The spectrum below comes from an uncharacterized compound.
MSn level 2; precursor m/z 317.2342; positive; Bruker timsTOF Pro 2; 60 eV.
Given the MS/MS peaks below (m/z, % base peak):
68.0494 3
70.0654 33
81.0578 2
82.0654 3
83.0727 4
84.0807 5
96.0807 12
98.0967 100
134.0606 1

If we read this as [M+H]+, the neutral should be 317.2342 - 1.0073 = 316.2269 Da.
There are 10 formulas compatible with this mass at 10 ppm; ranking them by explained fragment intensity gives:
C18H28N4O +1.9 ppm, 100%
C15H29FN4O2 -1.7 ppm, 99%
C16H33N2O2P -3.3 ppm, 99%
C11H25FN10 +6.8 ppm, 99%
Same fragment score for C18H28N4O and C11H25FN10; reported formula C18H28N4O (error +1.9 ppm, RDBE 7).
Fragment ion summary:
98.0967 C6H12N+, loss of C12H17N3O
96.0807 C6H10N+, loss of C12H19N3O
84.0807 C5H10N+, loss of C13H19N3O; tetrahydropyridinium (piperidine type)
83.0727 C5H9N+, loss of C13H20N3O
70.0654 C4H8N+, loss of C14H21N3O
Parts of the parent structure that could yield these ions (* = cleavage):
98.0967 *C1CCCN(C)C1
96.0807 *C1CCCN(C)C1
83.0727 *C1CCCN(*)C1
Identified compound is 3-{[4-(1-methylpiperidin-3-yl)piperazin-1-yl]methyl}benzamide; C18H28N4O; N1(Cc2cccc(C(N)=O)c2)CCN(C2CCCN(C)C2)CC1
